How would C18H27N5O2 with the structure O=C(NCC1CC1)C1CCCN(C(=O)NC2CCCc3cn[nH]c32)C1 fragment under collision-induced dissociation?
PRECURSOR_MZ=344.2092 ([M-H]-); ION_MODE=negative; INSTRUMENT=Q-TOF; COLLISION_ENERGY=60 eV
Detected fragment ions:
78.0354/4 "C5H4N-" | 85.0671/5 "C5H9O-" | 112.0766/100 "C6H10NO-" | 117.0472/9 "C7H5N2-" | 119.0615/65 "C7H7N2-" | 144.0437/4 | 181.1354/88 "C10H17N2O-"
